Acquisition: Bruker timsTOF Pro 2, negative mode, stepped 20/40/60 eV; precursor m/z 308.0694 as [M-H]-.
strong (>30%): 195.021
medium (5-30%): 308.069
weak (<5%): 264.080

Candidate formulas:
C15H16ClNO4 (-0.4 ppm), C9H11N9O2S (+3.3 ppm), C14H13F2N3OS (+6.3 ppm), C11H20ClN3OS2 (+9.9 ppm), C8H10F3N7O3 (-9.9 ppm); 55 CHNOPSFCl formulas within 10 ppm
Elemental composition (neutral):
C15H16ClNO4
Precursor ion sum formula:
C15H15ClNO4-
Structural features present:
carboxylic acid, amide, benzene ring, morpholine, aryl chloride
Top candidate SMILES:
C1C(C(=O)N2CCOCC2C(=O)O)C1c1cccc(Cl)c1
